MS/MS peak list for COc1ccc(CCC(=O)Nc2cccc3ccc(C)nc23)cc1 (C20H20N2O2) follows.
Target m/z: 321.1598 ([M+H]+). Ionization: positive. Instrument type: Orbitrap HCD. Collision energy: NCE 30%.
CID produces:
[121.0647, 44]
[145.0647, 5]
[159.0916, 100]
[303.1493, 41]
[321.1597, 8]
